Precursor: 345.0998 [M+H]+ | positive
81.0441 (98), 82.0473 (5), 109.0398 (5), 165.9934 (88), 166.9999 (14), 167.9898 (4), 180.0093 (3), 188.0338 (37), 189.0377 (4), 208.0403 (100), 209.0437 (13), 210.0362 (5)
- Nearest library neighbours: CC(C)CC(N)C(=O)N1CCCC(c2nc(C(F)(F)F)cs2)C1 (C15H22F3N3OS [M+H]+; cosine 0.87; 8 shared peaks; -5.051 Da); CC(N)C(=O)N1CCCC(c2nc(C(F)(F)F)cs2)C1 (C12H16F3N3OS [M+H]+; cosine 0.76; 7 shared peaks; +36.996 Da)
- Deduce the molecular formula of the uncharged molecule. C14H15F3N4OS
- Major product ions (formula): 208.0403 C8H9F3NS+; 165.9934 C5H3F3NS+; 81.0441 C4H5N2+
- Which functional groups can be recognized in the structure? amide, piperidine, pyrazole, thiazole, trifluoromethyl
- Deduced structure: O=C(Cc1ccn[nH]1)N1CCCC(c2nc(C(F)(F)F)cs2)C1
- Which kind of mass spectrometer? Bruker timsTOF Pro 2
- Collision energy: 60 eV
- Collision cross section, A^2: 166.2
